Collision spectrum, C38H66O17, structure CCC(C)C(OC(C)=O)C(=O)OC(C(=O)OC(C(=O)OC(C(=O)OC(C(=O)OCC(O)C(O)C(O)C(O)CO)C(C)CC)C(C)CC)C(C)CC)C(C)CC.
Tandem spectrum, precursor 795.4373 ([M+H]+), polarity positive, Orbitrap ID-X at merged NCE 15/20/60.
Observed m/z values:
69.070=1.00 271.154=0.85 385.223=0.65 157.086=0.63 129.091=0.49
499.290=0.12 343.212=0.12 229.144=0.10 87.080=0.07 173.154=0.07
129.055=0.07 759.413=0.05
